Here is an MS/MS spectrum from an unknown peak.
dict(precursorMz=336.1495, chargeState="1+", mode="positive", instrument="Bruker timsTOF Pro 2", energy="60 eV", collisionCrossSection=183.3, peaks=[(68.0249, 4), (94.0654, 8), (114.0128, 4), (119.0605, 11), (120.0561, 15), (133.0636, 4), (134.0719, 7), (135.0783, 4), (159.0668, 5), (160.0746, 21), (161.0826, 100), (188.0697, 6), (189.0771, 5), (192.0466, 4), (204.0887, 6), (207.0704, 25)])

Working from [M+H]+: M = 336.1495 - 1.0073 = 335.1422 Da.
48 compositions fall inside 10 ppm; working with C15H21N5O2S (+1.9 ppm; RDBE 8).
Product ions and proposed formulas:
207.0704 C9H11N4S+, loss of C6H11NO2
204.0887 C9H10N5O+, loss of C6H12OS
189.0771 C9H9N4O+, loss of C6H13NOS
161.0826 C8H9N4+, loss of C7H13NO2S
94.0654 C6H8N+, loss of C9H14N4O2S
Correct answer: C(C(=O)NCC1CCCO1)c1c(C)nc2nc(SC)nn2c1C with formula C15H21N5O2S
